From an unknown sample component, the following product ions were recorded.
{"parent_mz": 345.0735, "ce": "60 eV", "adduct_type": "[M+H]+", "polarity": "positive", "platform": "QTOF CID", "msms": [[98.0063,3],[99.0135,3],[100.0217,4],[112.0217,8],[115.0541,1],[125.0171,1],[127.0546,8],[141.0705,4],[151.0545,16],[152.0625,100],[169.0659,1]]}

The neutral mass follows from [M+H]+ as 345.0735 - 1.0073 = 344.0662 Da.
122 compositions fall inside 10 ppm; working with C17H16N2O2S2 (+2.6 ppm; RDBE 11).
The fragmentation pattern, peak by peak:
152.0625 C12H8+, loss of C5H9N2O2S2
151.0545 C12H7+, loss of C5H10N2O2S2
112.0217 C5H6NS+, loss of C12H11NO2S
100.0217 C4H6NS+, loss of C13H11NO2S
98.0063 C4H4NS+, loss of C13H13NO2S
Bond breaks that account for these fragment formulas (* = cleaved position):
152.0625 *c1ccc(-c2ccccc2)cc1
151.0545 *c1ccc(-c2ccccc2)cc1
112.0217 *CCc1nccs1
100.0217 *Cc1nccs1
Correct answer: O=S(=O)(NCCc1nccs1)c1ccc(-c2ccccc2)cc1 with formula C17H16N2O2S2
